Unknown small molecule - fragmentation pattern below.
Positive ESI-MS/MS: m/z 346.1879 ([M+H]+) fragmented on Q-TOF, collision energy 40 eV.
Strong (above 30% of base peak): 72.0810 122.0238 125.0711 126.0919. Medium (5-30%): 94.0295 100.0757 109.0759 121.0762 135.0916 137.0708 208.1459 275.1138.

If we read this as [M+H]+, the neutral should be 346.1879 - 1.0073 = 345.1806 Da.
Candidate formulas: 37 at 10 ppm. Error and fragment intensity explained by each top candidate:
C17H23N5O3 +1.5 ppm, 100%
C12H24ClN9O +4.0 ppm, 100%
C11H24N9O2P +4.5 ppm, 100%
Rather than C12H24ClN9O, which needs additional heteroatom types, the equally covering C17H23N5O3 is selected (+1.5 ppm, RDBE 9).
How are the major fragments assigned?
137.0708 C7H9N2O+, loss of C10H15N3O2
126.0919 C7H12NO+, loss of C10H12N4O2
125.0711 C6H9N2O+, loss of C11H15N3O2
122.0238 C6H4NO2+, loss of C11H20N4O
121.0762 C7H9N2+, loss of C10H15N3O3
109.0759 C6H9N2+, loss of C11H15N3O3
100.0757 C5H10NO+, loss of C12H14N4O2; methylene-morpholinium
94.0295 C5H4NO+, loss of C12H20N4O2
72.0810 C4H10N+, loss of C13H14N4O3
Here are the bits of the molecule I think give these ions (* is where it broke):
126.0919 *CC1OCCN(CC)C1*
122.0238 *C(=O)c1cc[nH]c(=O)c1
94.0295 *c1cc[nH]c(=O)c1
72.0810 *CCN(*)CC
Identification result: N-{[(2S,3S)-4-ethyl-3-(1-methyl-1H-pyrazol-5-yl)morpholin-2-yl]methyl}-2-oxo-1,2-dihydropyridine-4-carboxamide (C17H23N5O3) with SMILES CCN1CCOC(CNC(=O)c2cc[nH]c(=O)c2)C1c1ccnn1C.
